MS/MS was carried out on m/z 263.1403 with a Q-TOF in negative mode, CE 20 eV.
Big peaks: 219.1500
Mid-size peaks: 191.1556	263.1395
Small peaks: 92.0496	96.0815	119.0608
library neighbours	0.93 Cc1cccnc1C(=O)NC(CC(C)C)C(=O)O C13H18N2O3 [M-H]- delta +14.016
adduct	[M-H]-
formula	C14H20N2O3
name	4,4-dimethyl-2-[(6-methylpyridin-2-yl)formamido]pentanoic acid
smiles	CC(C)(C)CC(NC(=O)c1cccc(C)n1)C(=O)O
